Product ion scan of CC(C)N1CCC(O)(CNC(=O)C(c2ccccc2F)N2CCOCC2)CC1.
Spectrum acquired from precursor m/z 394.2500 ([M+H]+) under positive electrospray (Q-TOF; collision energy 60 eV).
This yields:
strong (>30%): 194.0984 [C11H13FNO+]
medium (5-30%): 103.0549 109.0455 [C7H6F+] 123.0610 150.0721 [C9H9FN+]
weak (<5%): 86.0969 [C5H12N+] 94.0656 [C6H8N+] 122.0973 135.0504
Collision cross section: 196.6
